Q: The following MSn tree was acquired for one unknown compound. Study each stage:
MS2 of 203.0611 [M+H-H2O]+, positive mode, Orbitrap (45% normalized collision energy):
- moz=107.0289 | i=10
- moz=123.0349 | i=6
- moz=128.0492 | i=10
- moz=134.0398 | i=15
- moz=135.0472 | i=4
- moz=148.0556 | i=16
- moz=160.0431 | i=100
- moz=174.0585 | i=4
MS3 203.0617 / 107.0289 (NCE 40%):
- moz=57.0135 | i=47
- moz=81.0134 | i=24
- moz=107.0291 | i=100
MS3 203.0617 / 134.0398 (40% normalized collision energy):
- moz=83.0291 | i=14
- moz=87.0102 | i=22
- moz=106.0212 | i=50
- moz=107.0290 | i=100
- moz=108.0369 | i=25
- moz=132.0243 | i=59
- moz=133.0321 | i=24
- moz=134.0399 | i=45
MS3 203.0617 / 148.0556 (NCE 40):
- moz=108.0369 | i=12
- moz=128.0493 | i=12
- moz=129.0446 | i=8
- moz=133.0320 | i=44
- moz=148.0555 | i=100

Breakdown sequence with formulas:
C11H8FN2O+, minus C2HNO gives C9H7FN+
formula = C11H9FN2O2
smiles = Cc1cc(C(=O)O)nn1-c1cccc(F)c1
